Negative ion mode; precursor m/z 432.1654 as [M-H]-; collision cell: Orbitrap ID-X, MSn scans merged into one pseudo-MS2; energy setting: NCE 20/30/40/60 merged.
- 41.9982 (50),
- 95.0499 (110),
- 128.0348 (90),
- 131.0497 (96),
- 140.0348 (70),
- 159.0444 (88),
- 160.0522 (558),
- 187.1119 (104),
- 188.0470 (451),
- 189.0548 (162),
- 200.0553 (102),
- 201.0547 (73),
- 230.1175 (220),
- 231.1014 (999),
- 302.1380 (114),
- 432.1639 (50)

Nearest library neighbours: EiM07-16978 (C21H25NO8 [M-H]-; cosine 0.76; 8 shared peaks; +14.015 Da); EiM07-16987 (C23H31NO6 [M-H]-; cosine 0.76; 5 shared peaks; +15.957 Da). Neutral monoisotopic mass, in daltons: 433.1737. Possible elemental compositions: C13H24ClF4N9O (-0.4 ppm), C15H28Cl2F3N7 (-2.0 ppm), C22H27NO8 (-2.3 ppm); 77 CHNOPSFCl formulas within 5 ppm. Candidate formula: C22H27NO8. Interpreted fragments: 302.1380 C17H20NO4-, 231.1014 C14H15O3-, 230.1175 C14H16NO2-, 200.0553 C8H10NO5-, 189.0548 C11H9O3-, 188.0470 C11H8O3-, 187.1119 C13H15O-, 160.0522 C10H8O2-. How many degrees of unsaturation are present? 10. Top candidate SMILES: CCCCc1cc(=O)oc2c(C)c(OC(C)C(=O)NC(CCC(=O)O)C(=O)O)ccc12. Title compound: EiM07-16994.
